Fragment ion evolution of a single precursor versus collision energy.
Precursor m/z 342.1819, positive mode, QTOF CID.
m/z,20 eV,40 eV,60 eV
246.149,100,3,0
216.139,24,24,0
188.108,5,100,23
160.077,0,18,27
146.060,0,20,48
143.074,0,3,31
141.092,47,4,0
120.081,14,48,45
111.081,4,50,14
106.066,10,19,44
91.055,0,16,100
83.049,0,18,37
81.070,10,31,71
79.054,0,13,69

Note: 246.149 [C15H20NO2+] is the top peak at low CE, replaced by 91.055 [C7H7+] once the energy is high.
Q: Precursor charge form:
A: [M+H]+
Q: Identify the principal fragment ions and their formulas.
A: 246.149 C15H20NO2+, 216.139 C14H18NO+, 188.108 C12H14NO+, 160.077 C10H10NO+, 143.074 C10H9N+, 141.092 C8H13O2+, 120.081 C8H10N+, 111.081 C7H11O+
Q: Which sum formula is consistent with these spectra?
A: C19H23N3O3
Q: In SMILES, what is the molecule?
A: COCCC1(C(=O)Nc2cccc(Cn3cccnc3=O)c2)CCC1
